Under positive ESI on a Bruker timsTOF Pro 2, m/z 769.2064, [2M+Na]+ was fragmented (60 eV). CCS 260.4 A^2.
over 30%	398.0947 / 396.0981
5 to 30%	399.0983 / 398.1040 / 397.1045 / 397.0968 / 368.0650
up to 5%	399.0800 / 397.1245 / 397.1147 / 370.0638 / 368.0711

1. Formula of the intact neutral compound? C20H20ClNO4
2. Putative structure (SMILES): COC(=O)COc1cccc(NC(=O)C2(c3cccc(Cl)c3)CCC2)c1
